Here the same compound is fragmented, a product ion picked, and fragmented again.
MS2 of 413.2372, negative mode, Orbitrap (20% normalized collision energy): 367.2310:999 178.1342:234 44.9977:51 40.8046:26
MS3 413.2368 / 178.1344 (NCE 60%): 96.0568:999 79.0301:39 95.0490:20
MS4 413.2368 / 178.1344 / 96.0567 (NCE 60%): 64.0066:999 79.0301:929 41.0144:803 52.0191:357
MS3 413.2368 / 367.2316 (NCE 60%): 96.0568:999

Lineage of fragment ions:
C20H31F2N4O3-, minus C10H15F2NO3 gives C10H16N3-, minus C6H10 gives C4H6N3-
C20H31F2N4O3-, minus CH2O2 gives C19H29F2N4O-
ADDUCT: [M+HCOO]-
FORMULA: C19H30F2N4O
SMILES: C1CC(C(C)NC(=O)Nc2nn(C3CCCCC3)cc2C)CCC1(F)F
